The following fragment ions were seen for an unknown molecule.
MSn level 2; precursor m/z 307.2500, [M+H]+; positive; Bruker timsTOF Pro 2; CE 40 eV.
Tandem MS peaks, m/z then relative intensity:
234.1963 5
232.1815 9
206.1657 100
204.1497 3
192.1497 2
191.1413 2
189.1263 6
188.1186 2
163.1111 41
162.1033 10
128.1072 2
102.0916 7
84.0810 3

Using [M+H]+, the arithmetic 307.2500 - 1.0073 gives 306.2427 Da for M.
Even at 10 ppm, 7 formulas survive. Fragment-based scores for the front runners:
C17H30N4O +2.5 ppm, 99%
C15H35N2O2P -2.9 ppm, 75%
C16H35ClN2O -3.5 ppm, 71%
C10H27FN10 +7.5 ppm, 95%
C17H30N4O was retained as the molecular formula: +2.5 ppm, RDBE 5, best fragment agreement.
Can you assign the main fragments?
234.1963 C14H24N3+, loss of C3H7NO
232.1815 C14H22N3+, loss of C3H9NO
206.1657 C12H20N3+, loss of C5H11NO
204.1497 C12H18N3+, loss of C5H13NO
162.1033 C9H12N3+, loss of C8H19NO
102.0916 C5H12NO+, loss of C12H19N3
84.0810 C5H10N+, loss of C12H21N3O
Structural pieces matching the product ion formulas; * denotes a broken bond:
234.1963 *CCN(CC*)c1nc(C)c(CC(C)C)c(C)n1
232.1815 *CCN(CC*)c1nc(C)c(CC(C)C)c(C)n1
Formula C17H30N4O - structure c1(CC(C)C)c(C)nc(N2CCN(CCCO)CC2)nc1C.
